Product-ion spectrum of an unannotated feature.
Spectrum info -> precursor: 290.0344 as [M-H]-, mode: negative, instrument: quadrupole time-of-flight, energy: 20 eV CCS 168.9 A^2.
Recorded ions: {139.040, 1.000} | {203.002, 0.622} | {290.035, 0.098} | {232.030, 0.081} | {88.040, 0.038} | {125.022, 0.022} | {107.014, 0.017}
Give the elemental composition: C10H13NO7S
Please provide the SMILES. C(C(=O)O)N(C)S(=O)(=O)c1cc(C(=O)OC)c(C)o1
